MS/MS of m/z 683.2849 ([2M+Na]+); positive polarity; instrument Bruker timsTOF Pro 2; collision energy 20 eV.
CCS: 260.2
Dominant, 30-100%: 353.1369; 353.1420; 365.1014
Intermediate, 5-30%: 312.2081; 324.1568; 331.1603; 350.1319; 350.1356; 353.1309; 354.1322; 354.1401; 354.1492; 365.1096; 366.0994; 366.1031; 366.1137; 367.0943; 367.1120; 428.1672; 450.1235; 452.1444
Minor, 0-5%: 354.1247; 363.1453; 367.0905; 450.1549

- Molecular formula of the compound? C17H19FN4O2
